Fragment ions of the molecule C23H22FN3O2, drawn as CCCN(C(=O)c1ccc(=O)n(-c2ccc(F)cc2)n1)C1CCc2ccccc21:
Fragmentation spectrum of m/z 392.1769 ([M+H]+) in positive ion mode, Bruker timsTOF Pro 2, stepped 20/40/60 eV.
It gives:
91.0548 6 C7H7+
115.0552 17
117.0708 69
174.1286 3
191.0629 10 C10H8FN2O+
276.1148 12 C14H15FN3O2+
281.1291 3 C17H17N2O2+
392.1771 100 C23H23FN3O2+
Ion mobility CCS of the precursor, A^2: 189.6
